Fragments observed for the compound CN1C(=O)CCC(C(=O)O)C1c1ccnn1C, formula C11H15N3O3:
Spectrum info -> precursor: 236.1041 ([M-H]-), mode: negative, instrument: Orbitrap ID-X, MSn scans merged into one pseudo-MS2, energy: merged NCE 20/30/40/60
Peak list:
135.092, 100.0; 236.103, 81.9; 54.035, 51.3; 192.113, 44.3; 81.046, 39.4; 107.061, 16.4
